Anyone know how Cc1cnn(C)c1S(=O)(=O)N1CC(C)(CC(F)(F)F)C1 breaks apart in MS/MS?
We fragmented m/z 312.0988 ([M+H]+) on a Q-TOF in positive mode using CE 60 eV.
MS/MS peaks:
strong (>30%): 95.061 81.046 97.077 [C5H9N2+] 77.020 [C3H3F2+] 104.032
medium (5-30%): 124.037 83.030 103.036 [C5H5F2+] 97.045 161.040 112.057 68.051 [C4H6N+]
